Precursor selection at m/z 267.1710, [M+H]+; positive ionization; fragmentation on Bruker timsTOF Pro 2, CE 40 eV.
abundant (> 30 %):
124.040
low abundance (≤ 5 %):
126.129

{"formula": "C14H22N2O3", "groups": "amide, alcohol, pyrrolidine", "smiles": "CCCC1(CO)CCN(C(=O)c2ncoc2CC)C1"}
